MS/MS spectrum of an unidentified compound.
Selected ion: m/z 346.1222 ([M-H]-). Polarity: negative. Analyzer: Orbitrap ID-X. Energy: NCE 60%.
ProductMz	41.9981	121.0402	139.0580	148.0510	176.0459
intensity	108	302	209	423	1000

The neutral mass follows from [M-H]- as 346.1222 + 1.0073 = 347.1295 Da.
We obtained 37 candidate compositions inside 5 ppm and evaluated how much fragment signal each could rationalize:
C12H22ClN7OS -0.1 ppm, 100%
C11H22N7O2PS +0.4 ppm, 100%
C10H18FN9O2S +1.9 ppm, 100%
C17H21N3O3S -2.6 ppm, 100%
Equal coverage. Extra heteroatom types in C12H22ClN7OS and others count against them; C17H21N3O3S stands (-2.6 ppm, RDBE 9).
Fragment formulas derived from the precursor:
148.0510 C7H6N3O-, loss of C10H14O2S
121.0402 C6H5N2O-, loss of C11H15NO2S
41.9981 CNO-, loss of C16H20N2O2S; cyanate
Best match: 4-methanesulfonyl-1-(1-phenyl-1H-pyrazole-4-carbonyl)azepane (C17H21N3O3S), SMILES CS(=O)(=O)C1CCCN(C(=O)c2cnn(-c3ccccc3)c2)CC1
